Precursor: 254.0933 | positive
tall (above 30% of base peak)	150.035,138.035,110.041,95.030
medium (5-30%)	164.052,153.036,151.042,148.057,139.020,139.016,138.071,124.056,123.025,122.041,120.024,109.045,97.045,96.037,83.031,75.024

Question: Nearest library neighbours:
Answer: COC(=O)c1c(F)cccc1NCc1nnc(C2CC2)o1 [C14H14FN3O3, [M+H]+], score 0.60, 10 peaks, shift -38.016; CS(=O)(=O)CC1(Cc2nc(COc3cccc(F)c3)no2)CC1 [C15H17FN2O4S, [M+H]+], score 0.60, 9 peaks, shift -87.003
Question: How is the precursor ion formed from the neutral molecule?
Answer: [M+H]+
Question: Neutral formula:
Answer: C11H12FN3O3
Question: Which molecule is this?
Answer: 7-fluoro-3-[(2S)-2-hydroxy-3-methoxypropyl]-3,4-dihydro-1,2,3-benzotriazin-4-one
Question: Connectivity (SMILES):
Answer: COCC(O)Cn1nnc2cc(F)ccc2c1=O
Question: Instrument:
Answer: Bruker timsTOF Pro 2
Question: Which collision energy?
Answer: 40 eV
Question: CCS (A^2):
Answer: 148.8
